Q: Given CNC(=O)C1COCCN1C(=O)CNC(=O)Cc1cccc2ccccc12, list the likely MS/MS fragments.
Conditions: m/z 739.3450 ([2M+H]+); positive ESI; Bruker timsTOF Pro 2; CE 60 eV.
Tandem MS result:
- major (over 30%): 145.097 [C6H13N2O2+]	86.060 [C4H8NO+]
- moderate (5 to 30%): 226.087 [C14H12NO2+]	141.069 [C11H9+]	170.094 [C7H12N3O2+]	199.096	170.098 [C12H12N+]	171.092
- minor (up to 5%): 153.068 [C7H9N2O2+]	141.065 [C6H9N2O2+]	198.090 [C13H12NO+]
